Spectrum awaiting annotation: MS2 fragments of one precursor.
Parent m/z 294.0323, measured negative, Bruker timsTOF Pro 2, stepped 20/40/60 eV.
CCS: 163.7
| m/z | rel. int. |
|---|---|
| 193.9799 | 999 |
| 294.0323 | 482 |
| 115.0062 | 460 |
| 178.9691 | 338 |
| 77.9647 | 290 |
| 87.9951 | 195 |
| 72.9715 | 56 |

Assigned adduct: [M-H]-. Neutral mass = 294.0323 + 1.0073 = 295.0396 Da.
61 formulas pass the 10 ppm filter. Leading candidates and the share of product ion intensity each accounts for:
C7H8ClF2N7O2 -0.1 ppm, 88%
C9H14ClN3O4S +0.8 ppm, 100%
C8H14N3O5PS +1.3 ppm, 100%
C6H16F2N3O2PS2 +2.1 ppm, 100%
C11H10F4NO2P +3.6 ppm, 88%
Although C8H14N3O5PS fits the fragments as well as C9H14ClN3O4S does, the formula is C9H14ClN3O4S (+0.8 ppm, RDBE 4).
Key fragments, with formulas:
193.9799 C4H5ClN3O2S-, loss of C5H8O2
178.9691 C4H4ClN2O2S-, loss of C5H9NO2
115.0062 C4H4ClN2-, loss of C5H9NO4S
77.9647 NO2S-, loss of C9H13ClN2O2
Result: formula C9H14ClN3O4S, SMILES CC(C)C(NS(=O)(=O)c1c(Cl)cnn1C)C(=O)O
